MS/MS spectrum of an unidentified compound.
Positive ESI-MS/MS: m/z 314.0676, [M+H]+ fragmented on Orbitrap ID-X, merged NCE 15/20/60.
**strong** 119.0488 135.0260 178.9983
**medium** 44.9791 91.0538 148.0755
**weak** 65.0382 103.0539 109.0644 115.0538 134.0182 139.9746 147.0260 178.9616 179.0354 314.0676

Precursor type [M+H]+; M(neutral) = 314.0676 - 1.0073 = 313.0603 Da.
Accurate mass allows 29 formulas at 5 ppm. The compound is C17H15NOS2 (+2.6 ppm, 11 rings plus double bonds).
Fragment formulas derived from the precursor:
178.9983 C9H7S2+, loss of C8H9NO
148.0755 C9H10NO+, loss of C8H6S2
119.0488 C8H7O+, loss of C9H9NS2
91.0538 C7H7+, loss of C10H9NOS2
Fragments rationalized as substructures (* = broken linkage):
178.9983 *Cc1cc(-c2ccsc2)cs1
148.0755 *CNC(=O)c1ccccc1C
119.0488 *C(=O)c1ccccc1C
91.0538 *c1ccccc1C
The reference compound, Cc1ccccc1C(=O)NCc1cc(-c2ccsc2)cs1, has the formula C17H15NOS2.
